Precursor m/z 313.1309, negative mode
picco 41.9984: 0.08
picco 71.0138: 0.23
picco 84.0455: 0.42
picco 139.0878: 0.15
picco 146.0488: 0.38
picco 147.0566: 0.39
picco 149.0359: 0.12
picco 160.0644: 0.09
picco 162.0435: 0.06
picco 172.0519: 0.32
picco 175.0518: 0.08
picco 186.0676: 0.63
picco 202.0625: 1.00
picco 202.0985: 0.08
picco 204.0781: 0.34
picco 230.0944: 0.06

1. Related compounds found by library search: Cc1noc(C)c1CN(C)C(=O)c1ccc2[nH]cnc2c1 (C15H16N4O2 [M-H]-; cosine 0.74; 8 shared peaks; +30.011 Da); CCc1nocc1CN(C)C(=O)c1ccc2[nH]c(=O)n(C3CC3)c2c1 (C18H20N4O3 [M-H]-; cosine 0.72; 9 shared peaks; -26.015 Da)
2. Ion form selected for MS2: [M-H]-
3. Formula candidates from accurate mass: C16H18N4O3 (+0.9 ppm), C16H26O2S2 (+2.4 ppm), C10H19N8O2P (+4.2 ppm); 19 CHNOPSFCl formulas within 5 ppm
4. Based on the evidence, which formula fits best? C16H18N4O3
5. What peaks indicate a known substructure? 41.9984 = cyanate
6. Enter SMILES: C(c1conc1CC)N(C)C(=O)c1ccc2[nH]c(=O)n(C)c2c1
7. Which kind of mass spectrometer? Orbitrap ID-X
8. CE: 45% (normalized)
